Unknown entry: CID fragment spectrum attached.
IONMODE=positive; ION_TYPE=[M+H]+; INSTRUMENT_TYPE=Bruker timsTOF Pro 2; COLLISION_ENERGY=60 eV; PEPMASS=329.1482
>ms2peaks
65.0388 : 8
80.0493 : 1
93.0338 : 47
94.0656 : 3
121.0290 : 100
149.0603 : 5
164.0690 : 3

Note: [M+H]+ assumed; M = 329.1482 - 1.0073 = 328.1409 Da.
Exam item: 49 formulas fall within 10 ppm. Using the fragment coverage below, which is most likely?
C16H19F3N2O2 +3.2 ppm, 100%
C14H16N8O2 +4.0 ppm, 100%
C18H20N2O4 -4.2 ppm, 100%
Product-ion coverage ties C16H19F3N2O2 with C14H16N8O2; formula assigned as C16H19F3N2O2 (+3.2 ppm, RDBE 7).
Diagnostic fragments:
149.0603 C9H9O2+, loss of C7H11F3N2
121.0290 C7H5O2+, loss of C9H15F3N2
94.0656 C6H8N+, loss of C10H12F3NO2
93.0338 C6H5O+, loss of C10H15F3N2O
65.0388 C5H5+, loss of C11H15F3N2O2
Match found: C16H19F3N2O2 / CCOc1ccc(C(=O)NCC23CNCC2(C(F)(F)F)C3)cc1
